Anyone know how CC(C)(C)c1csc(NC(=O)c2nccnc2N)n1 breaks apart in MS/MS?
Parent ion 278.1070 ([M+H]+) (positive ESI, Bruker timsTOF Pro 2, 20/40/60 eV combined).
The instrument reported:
major	94.041; 157.081; 278.108
moderate	67.030; 122.036; 141.049; 142.057
minor	101.018; 127.033; 159.077; 183.060; 260.097
